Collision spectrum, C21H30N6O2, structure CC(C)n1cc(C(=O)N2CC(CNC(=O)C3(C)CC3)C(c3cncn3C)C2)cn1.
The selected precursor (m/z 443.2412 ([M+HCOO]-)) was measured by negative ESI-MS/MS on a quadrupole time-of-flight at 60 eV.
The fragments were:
strong (>30%): 98.062 [C5H8NO-] 152.082 [C7H10N3O-]
medium (5-30%): 109.078 [C6H9N2-] 109.082 244.145 [C14H18N3O-]
weak (<5%): 110.036 [C4H4N3O-] 119.062 [C7H7N2-] 125.071 [C6H9N2O-]
Collision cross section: 210.3
